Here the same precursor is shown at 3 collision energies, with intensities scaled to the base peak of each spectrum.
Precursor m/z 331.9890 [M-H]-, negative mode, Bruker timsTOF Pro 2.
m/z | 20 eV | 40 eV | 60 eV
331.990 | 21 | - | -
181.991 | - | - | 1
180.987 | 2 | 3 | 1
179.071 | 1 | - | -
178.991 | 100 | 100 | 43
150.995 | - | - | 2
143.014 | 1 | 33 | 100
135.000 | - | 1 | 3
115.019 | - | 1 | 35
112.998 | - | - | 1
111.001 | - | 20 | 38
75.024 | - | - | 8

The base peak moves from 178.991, C9H4ClO2-, at the lowest energy to 143.014, C9H3O2-, at the highest.
1. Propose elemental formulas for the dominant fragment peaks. 178.991 C9H4ClO2-; 143.014 C9H3O2-; 115.019 C8H3O-; 111.001 C6H4Cl-
2. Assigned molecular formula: C16H9Cl2NO3
3. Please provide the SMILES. O=C(Nc1ccccc1Cl)c1cc(=O)c2cc(Cl)ccc2o1
4. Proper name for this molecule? 6-chloro-N-(2-chlorophenyl)-4-oxo-4H-chromene-2-carboxamide
